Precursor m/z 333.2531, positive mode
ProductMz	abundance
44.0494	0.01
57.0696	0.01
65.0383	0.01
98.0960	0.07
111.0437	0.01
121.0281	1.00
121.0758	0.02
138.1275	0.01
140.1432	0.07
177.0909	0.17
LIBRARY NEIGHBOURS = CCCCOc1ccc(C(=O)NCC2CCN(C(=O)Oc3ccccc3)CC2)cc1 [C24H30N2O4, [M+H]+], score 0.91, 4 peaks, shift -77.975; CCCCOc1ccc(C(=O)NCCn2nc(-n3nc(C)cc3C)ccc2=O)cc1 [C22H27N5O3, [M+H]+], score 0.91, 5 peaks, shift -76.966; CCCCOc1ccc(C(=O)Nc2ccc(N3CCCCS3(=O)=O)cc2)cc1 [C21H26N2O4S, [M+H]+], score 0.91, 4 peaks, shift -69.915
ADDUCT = [M+H]+
NEUTRAL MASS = 332.2464
CANDIDATE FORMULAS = C15H33ClN6 (+0.9 ppm), C20H32N2O2 (-1.7 ppm), C13H29FN8O (+3.0 ppm), C13H32N8S (-3.7 ppm)
FORMULA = C20H32N2O2
PRECURSOR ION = C20H33N2O2+
GROUPS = amide; tertiary amine; benzene ring; piperidine
SMILES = CCCCOc1ccc(C(=O)NCC2CCN(C(C)C)CC2)cc1
INSTRUMENT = Orbitrap ID-X
COLLISION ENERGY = NCE 60
